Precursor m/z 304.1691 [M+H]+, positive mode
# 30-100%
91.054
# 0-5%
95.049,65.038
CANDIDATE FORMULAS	C13H25N3O3S (+0.5 ppm), C21H21NO (-1.6 ppm), C16H21F4N (+2.7 ppm); 9 CHNOPSFCl formulas within 5 ppm
FORMULA	C21H21NO
FRAGMENTS	95.049 C6H7O+; 91.054 C7H7+
SMILES	CC1(C)CCC(=O)c2c1n(Cc1ccccc1)c1ccccc21
INSTRUMENT	Orbitrap ID-X
COLLISION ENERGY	60% (normalized)
